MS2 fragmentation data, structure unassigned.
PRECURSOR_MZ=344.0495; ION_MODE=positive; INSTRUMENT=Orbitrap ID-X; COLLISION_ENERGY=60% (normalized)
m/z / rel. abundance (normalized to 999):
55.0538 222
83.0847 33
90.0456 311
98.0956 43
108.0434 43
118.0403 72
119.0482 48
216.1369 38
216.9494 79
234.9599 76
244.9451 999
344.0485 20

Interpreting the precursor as [M+H]+ gives M = 344.0495 - 1.0073, i.e. 343.0422 Da.
Allowing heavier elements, C14H18INO fits at -3.2 ppm (RDBE 6).
Main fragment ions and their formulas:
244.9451 C8H6IO+, loss of C6H13N
216.9494 C7H6I+, loss of C7H13NO
216.1369 C14H18NO+, loss of hydrogen iodide (HI)
119.0482 C8H7O+, loss of C6H12IN
118.0403 C8H6O+, loss of C6H13IN
98.0956 C6H12N+, loss of C8H7IO
90.0456 C7H6+, loss of C7H13INO
83.0847 C6H11+, loss of C8H8INO
55.0538 C4H7+, loss of C10H12INO
Substructures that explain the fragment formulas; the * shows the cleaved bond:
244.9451 *C(=O)c1ccc(C)c(I)c1
216.9494 *c1ccc(C)c(I)c1
216.1369 *c1cc(C(=O)N2CCCCCC2)ccc1C
119.0482 *C(=O)c1ccc(C)c(*)c1
The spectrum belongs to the C14H18INO compound Cc1ccc(C(=O)N2CCCCCC2)cc1I.
